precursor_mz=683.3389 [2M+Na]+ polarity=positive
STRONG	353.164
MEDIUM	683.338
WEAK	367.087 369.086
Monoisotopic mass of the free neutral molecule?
330.1744
Suggest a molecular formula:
C19H23FN2O2
Which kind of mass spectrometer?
Bruker timsTOF Pro 2
Collision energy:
20/40/60 eV combined
CCS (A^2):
256.7
